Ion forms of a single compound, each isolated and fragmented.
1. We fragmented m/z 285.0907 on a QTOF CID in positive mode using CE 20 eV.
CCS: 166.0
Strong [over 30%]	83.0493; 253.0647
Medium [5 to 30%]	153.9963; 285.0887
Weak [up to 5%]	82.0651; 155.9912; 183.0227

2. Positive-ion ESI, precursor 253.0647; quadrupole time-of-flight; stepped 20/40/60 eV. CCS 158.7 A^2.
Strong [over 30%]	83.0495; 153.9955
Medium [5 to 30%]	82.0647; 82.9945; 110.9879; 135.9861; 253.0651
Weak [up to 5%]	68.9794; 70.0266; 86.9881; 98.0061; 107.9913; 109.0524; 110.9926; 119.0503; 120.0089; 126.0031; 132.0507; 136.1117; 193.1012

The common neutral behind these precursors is 284.0834 from 285.0907 as [M+H]+; 284.0836 from 253.0647 as [M+H-CH3OH]+.
FORMULA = C12H16N2O4S
FRAGMENTS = from the [M+H]+ precursor, 253.0647 C11H13N2O3S+; 153.9963 C6H4NO2S+; 83.0493 C5H7O+; 82.0651 C5H8N+
SMILES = COC1(CNC(=O)c2cc(C(N)=O)cs2)CCOC1
